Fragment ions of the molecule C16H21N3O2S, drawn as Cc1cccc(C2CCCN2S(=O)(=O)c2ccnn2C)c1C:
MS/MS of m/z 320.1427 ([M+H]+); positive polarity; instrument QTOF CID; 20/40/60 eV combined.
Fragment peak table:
320.144 Th, 999
214.066 Th, 858
159.118 Th, 543
145.007 Th, 412
129.071 Th, 362
144.094 Th, 285
131.086 Th, 153
119.086 Th, 147
105.071 Th, 109
128.063 Th, 85
174.034 Th, 78
91.055 Th, 78
Collision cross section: 169.0
